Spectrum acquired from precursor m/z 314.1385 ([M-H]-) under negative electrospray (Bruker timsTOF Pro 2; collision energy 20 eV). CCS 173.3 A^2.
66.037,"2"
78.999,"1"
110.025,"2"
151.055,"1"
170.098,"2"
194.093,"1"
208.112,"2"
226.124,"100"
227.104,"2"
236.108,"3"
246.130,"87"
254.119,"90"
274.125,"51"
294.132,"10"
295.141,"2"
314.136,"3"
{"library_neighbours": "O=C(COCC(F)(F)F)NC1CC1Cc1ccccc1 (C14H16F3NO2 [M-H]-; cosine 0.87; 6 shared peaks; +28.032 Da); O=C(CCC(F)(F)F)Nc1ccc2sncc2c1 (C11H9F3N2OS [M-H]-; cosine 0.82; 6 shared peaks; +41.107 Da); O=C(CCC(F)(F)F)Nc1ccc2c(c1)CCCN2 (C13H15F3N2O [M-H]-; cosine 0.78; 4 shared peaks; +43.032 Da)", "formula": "C16H20F3NO2", "fragments": "294.132 C16H18F2NO2-, 274.125 C16H17FNO2-, 254.119 C16H16NO2-, 246.130 C15H17FNO-, 226.124 C15H16NO-", "neutral_losses": "FH (hydrogen fluoride) to 294.132", "smiles": "O=C(COCC(F)(F)F)NCC1CCCC1c1ccccc1"}
